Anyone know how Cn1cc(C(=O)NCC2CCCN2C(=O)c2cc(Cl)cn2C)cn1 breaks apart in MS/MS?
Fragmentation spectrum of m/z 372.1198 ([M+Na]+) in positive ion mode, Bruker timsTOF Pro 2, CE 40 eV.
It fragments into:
<productMz>83.0605 84.0678 95.0602 97.0763 109.0768 124.0874 150.0099 177.1127 178.0051 193.1093 249.0419</productMz>
<int>461 78 154 999 70 246 69 70 610 113 77</int>
<ann>"C4H7N2+" "" "C5H7N2+" "C5H9N2+" "C6H9N2+" "C6H10N3+" "" "C9H13N4+" "C9H5ClNO+" "" ""</ann>
Ion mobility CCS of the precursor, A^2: 195.5
